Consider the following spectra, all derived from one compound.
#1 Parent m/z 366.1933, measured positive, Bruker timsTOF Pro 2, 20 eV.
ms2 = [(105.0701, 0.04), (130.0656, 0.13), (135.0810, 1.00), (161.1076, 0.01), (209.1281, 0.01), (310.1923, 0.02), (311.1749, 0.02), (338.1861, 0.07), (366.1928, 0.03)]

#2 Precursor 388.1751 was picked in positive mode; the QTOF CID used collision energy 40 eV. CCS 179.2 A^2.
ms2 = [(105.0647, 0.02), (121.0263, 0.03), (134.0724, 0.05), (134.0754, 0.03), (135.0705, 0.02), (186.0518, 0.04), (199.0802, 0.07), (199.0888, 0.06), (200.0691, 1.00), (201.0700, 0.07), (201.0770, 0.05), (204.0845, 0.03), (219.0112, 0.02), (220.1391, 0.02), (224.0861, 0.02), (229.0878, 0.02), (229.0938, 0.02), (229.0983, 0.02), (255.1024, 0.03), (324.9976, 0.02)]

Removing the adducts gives 365.1860 from 366.1933 as [M+H]+, 365.1859 from 388.1751 as [M+Na]+.
{"formula": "C20H23N5O2", "fragments": "from the [M+H]+ precursor, 135.0810 C9H11O+, 130.0656 C9H8N+, 105.0701 C8H9+", "smiles": "c1cc(OC)ccc1CCNC(=O)Cn1nnc(Cc2ccc(C)cc2)n1"}
